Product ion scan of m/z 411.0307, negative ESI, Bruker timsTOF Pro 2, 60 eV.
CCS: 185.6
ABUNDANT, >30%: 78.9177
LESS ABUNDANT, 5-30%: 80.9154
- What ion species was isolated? [M+HCOO]-
- Which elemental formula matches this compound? C14H15BrN4O3
- Which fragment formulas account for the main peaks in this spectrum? 78.9177 Br-
- For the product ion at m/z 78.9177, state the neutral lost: C15H16N4O5
- Inferred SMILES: O=C(NC1(CO)CCOC1)c1cn(-c2ccccc2Br)nn1
